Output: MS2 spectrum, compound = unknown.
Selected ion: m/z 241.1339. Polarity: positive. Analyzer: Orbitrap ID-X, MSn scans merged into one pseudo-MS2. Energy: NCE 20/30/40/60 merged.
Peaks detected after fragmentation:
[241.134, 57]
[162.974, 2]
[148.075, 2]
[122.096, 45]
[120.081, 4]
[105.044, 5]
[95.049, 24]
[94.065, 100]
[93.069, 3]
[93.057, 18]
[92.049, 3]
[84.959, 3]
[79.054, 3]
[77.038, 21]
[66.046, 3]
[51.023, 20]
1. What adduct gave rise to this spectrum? [M+H]+
2. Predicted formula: C15H16N2O
3. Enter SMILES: CCc1ccc(NC(=O)Nc2ccccc2)cc1
4. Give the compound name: INH14
